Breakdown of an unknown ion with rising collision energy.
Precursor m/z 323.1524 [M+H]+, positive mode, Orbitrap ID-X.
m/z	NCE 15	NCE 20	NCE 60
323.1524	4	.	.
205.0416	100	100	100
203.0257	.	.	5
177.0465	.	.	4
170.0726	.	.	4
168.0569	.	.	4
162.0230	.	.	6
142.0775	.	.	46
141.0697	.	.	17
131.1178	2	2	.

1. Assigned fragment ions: 205.0416 C12H10ClO+; 142.0775 C11H10+; 141.0697 C11H9+
2. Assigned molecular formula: C17H23ClN2O2
3. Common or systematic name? 1-{[2-({[5-(3-chloro-2-methylphenyl)furan-2-yl]methyl}amino)ethyl]amino}propan-2-ol
4. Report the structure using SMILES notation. o1c(CNCCNCC(C)O)ccc1-c1cccc(Cl)c1C
